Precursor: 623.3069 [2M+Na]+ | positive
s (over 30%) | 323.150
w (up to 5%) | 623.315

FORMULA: C16H20N4O2
INSTRUMENT: Bruker timsTOF Pro 2
COLLISION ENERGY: 20 eV
CCS: 255.6
